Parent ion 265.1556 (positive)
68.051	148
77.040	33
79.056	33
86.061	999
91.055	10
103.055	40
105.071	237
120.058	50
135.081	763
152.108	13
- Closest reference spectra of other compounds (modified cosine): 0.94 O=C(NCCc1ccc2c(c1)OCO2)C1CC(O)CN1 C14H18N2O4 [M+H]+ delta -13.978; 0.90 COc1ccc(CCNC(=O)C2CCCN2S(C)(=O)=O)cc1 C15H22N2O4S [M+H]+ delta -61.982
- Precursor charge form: [M+H]+
- Possible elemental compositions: C11H21FN2O4 (-0.8 ppm), C14H20N2O3 (+3.5 ppm), C9H21ClN6O (+6.8 ppm); 12 CHNOPSFCl formulas within 10 ppm
- Identify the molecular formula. C14H20N2O3
- Which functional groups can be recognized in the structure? amide, alcohol, methoxy, secondary amine, benzene ring, pyrrolidine
- Any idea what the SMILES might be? COc1cccc(CCNC(=O)C2CC(O)CN2)c1
- Instrument: Bruker timsTOF Pro 2
- Energy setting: 40 eV
